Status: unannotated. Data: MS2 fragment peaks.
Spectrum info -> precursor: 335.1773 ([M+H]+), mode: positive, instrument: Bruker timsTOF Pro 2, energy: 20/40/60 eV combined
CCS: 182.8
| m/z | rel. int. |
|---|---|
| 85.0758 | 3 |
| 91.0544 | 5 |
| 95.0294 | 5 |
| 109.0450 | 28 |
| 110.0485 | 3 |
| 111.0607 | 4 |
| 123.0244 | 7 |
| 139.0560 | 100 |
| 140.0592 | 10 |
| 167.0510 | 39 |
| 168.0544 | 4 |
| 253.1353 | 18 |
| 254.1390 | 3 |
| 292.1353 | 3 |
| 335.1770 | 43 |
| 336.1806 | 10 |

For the [M+H]+ case the neutral comes to 335.1773 - 1.0073 = 334.1700 Da.
Considering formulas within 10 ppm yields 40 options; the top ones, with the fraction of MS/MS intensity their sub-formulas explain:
C11H23FN8OS +0.2 ppm, 87%
C18H23FN2O3 +2.3 ppm, 92%
C11H20F2N8O2 +6.9 ppm, 86%
Fragments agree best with C18H23FN2O3, which has 8 rings plus double bonds and a +2.3 ppm error.
How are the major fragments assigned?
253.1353 C13H18FN2O2+, loss of C5H6O
167.0510 C9H8FO2+, loss of C9H16N2O
139.0560 C8H8FO+, loss of C10H16N2O2
123.0244 C7H4FO+, loss of C11H20N2O2
109.0450 C7H6F+, loss of C11H18N2O3; fluorobenzyl
95.0294 C6H4F+, loss of C12H20N2O3
91.0544 C7H7+, loss of C11H17FN2O3; benzyl/tropylium
Which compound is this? methyl 2-(4-cyclobutanecarbonylpiperazin-1-yl)-2-(4-fluorophenyl)acetate, C18H23FN2O3, SMILES O=C(C1CCC1)N1CCN(C(C(=O)OC)c2ccc(F)cc2)CC1.
